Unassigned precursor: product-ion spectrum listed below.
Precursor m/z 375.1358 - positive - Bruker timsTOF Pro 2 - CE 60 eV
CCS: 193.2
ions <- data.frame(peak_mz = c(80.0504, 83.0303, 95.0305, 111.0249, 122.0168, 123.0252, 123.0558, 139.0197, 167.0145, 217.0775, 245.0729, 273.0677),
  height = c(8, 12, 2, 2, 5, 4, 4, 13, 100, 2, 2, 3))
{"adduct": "[M+H]+", "formula": "C19H19FN2O5", "groups": "carboxylic acid, amide, benzene ring, pyridine, aryl fluoride", "smiles": "O=C(O)c1ccc(C(=O)NCc2ccnc(OC3CCOCC3)c2)c(F)c1"}
